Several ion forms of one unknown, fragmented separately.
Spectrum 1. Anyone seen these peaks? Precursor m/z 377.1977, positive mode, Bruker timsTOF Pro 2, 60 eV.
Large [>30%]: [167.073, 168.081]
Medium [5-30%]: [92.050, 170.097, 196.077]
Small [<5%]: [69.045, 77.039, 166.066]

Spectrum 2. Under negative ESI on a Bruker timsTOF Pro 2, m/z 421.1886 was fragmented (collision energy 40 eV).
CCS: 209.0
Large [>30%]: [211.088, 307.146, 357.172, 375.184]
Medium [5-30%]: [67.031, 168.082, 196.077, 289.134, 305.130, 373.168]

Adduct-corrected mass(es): 376.1904 from 377.1977 as [M+H]+, 376.1904 from 421.1886 as [M+HCOO]-.
{"formula": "C22H24N4O2", "fragments": "from the [M+H]+ precursor, 196.077 C13H10NO+, 170.097 C12H12N+, 168.081 C12H10N+, 167.073 C12H9N+, 92.050 C6H6N+", "smiles": "O=C(NC1CC(Cn2ccnc2)CC1O)c1cccc(Nc2ccccc2)c1"}
